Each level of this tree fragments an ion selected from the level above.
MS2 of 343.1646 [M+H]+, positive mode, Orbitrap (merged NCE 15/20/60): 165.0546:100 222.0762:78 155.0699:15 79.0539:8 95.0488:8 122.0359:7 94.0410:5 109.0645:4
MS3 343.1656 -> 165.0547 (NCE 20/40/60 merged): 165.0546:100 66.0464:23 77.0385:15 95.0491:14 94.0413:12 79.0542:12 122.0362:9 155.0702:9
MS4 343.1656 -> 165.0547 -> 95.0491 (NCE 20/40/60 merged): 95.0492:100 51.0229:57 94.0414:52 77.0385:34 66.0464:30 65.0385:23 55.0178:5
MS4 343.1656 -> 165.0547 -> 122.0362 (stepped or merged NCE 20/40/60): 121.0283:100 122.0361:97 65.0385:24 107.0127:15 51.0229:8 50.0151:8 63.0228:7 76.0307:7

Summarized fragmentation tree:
C19H23N2O4+ -(C10H14N2O)-> C9H9O3+ -(C3H2O2)-> C6H7O+
C19H23N2O4+ -(C10H14N2O)-> C9H9O3+ -(C2H3O)-> C7H6O2+
MolecularFormula: C19H22N2O4
What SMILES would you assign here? COc1ccc(C(=O)NCC(=O)Nc2cc(C)cc(C)c2)cc1OC
